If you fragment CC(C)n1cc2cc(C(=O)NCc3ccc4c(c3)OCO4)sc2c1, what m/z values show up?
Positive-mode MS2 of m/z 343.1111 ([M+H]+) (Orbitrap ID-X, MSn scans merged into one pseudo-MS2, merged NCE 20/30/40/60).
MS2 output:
big peaks: 135.0438 [C8H7O2+] / 51.0229 / 77.0385 [C6H5+] / 192.0477 [C10H10NOS+]
mid-size peaks: 122.0058 [C6H4NS+] / 95.0490 [C6H7O+] / 105.0334 [C7H5O+] / 78.0337 / 79.0541 [C6H7+] / 150.0007 [C7H4NOS+] / 343.1113 [C18H19N2O3S+]
small peaks: 105.0446 / 164.0527 [C9H10NS+] / 68.9792 / 94.9949
